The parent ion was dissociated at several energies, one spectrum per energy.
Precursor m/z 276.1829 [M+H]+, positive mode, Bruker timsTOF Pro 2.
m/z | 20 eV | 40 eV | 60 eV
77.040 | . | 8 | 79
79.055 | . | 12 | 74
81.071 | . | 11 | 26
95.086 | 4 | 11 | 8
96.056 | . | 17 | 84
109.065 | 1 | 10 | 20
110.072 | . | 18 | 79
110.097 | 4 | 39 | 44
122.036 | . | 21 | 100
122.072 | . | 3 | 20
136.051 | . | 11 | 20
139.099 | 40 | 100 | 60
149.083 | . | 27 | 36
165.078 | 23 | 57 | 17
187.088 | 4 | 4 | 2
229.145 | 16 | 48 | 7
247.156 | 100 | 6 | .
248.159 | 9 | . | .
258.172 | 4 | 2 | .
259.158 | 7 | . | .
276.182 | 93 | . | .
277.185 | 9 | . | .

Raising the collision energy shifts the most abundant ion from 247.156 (C13H19N4O+) to 122.036 (C5H4N3O+).
Question: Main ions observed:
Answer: 247.156 C13H19N4O+, 229.145 C13H17N4+, 165.078 C7H9N4O+, 149.083 C7H9N4+, 139.099 C6H11N4+, 136.051 C6H6N3O+, 122.072 C6H8N3+, 122.036 C5H4N3O+
Question: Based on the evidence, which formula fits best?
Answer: C14H21N5O
Question: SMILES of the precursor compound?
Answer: O=C(Nc1cc2n(n1)CCNC2)C1NCC12CCCC2
